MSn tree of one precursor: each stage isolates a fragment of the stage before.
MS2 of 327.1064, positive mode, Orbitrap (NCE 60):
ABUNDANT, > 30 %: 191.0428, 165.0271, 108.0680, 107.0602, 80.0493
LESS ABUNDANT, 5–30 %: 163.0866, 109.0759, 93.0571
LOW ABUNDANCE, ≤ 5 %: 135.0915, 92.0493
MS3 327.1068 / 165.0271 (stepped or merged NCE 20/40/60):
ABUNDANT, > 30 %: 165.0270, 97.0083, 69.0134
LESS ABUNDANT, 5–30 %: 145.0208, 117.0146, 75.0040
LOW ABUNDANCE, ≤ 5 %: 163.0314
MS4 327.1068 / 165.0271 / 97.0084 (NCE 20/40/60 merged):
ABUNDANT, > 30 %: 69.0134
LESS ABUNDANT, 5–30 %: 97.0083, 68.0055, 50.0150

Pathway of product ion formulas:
C14H14F3N4O2+, minus C9H10N2O gives C5H4F3N2O+
Ion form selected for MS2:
[M+H]+
Identify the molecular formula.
C14H13F3N4O2
What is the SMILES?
c1cnccc1CNC(=O)C(C)n1nc(C(F)(F)F)ccc1=O
